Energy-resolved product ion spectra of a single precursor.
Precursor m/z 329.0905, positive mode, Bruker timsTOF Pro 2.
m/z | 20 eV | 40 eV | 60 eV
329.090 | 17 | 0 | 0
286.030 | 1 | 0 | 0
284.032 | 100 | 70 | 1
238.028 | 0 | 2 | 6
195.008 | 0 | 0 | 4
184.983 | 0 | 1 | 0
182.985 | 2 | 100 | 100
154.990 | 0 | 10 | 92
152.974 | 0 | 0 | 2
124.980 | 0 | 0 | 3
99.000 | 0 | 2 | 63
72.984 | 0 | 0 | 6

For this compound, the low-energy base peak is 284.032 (C12H11ClNO5+) and the high-energy base peak is 182.985 (C8H4ClO3+).
{"adduct": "[M+H]+", "formula": "C14H17ClN2O5", "smiles": "CN(C)CCN(CC(=O)O)C(=O)c1cc(Cl)c2c(c1)OCO2"}
